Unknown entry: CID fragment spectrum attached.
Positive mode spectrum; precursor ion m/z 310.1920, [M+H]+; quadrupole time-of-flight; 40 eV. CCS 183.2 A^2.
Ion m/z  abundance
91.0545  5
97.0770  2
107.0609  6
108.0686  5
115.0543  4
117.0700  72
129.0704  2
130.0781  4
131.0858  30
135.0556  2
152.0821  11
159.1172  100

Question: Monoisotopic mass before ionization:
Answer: 309.1841
Question: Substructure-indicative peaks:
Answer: 91.0545 = benzyl/tropylium
Question: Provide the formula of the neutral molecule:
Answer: C19H23N3O
Question: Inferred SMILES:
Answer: CC(NC(=O)C(C)c1cncnc1)c1ccc2c(c1)CCCC2
